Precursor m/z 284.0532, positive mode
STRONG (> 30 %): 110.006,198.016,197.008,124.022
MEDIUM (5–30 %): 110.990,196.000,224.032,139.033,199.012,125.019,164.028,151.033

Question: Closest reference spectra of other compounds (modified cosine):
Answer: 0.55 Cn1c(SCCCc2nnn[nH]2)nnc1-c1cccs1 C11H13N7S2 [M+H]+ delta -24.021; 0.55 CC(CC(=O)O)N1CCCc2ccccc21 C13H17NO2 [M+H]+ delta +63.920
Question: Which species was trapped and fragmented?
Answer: [M+H]+
Question: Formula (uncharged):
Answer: C11H13N3O2S2
Question: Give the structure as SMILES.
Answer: COC(=O)C(C)Sc1nnc(-c2cccs2)n1C
Question: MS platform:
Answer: Bruker timsTOF Pro 2
Question: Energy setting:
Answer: 40 eV
Question: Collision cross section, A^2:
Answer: 159.0
